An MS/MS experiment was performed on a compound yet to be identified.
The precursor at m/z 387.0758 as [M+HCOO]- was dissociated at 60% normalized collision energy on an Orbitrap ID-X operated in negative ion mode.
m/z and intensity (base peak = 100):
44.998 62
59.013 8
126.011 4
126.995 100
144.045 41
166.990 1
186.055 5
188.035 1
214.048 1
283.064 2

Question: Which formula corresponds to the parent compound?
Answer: C18H15ClN2O3
Question: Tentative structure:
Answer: O=C(COc1ccc(Cl)cc1)NCc1cncc(-c2ccco2)c1
